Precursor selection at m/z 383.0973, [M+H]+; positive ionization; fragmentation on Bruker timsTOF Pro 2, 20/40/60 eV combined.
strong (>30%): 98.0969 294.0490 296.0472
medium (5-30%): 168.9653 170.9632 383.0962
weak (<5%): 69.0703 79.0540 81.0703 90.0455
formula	C17H23BrN2O3
name	2-({1-[2-(2-bromophenyl)acetyl]azepan-4-yl}(methyl)amino)acetic acid
smiles	CN(CC(=O)O)C1CCCN(C(=O)Cc2ccccc2Br)CC1
